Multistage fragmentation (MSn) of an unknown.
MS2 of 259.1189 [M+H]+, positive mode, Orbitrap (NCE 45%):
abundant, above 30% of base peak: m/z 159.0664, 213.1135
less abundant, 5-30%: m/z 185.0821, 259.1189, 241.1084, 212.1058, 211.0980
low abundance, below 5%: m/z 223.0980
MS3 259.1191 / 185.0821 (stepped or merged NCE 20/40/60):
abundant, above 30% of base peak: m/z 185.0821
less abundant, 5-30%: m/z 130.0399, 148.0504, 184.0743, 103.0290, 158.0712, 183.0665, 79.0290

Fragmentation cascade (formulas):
C13H15N4O2+, minus C3H6O2 gives C10H9N4+
1. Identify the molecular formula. C13H14N4O2
2. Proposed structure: O=C(O)C1CCN(c2ccc3nccnc3n2)CC1
